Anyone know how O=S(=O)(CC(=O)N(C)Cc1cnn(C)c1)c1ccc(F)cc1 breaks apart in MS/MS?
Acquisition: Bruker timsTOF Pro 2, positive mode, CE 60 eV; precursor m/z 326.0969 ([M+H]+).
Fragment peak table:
mass: [68.0509, 69.0598, 95.0609, 97.0753, 110.0725, 124.0877]
h: [44, 23, 999, 42, 69, 66]
label: ["C4H6N+", null, "C5H7N2+", "C5H9N2+", null, null]
